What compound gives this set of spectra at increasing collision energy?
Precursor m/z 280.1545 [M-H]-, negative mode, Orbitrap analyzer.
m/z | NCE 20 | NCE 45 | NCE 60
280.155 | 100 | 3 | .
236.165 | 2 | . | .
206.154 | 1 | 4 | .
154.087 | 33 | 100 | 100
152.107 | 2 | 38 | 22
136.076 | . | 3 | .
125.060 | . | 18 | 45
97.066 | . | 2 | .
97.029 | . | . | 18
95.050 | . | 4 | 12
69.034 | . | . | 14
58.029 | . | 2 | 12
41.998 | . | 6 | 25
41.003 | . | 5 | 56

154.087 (C8H12NO2-) becomes the base peak at high energy, while 280.155 (C15H22NO4-) holds that role at low energy.
{"fragments": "154.087 C8H12NO2-; 152.107 C9H14NO-; 125.060 C7H9O2-; 97.029 C5H5O2-; 95.050 C6H7O-; 69.034 C4H5O-; 58.029 C2H4NO-; 41.998 CNO-", "formula": "C15H23NO4", "smiles": "C1CC2(CCN1C(=O)CCC1CCCO1)CC2C(=O)O"}
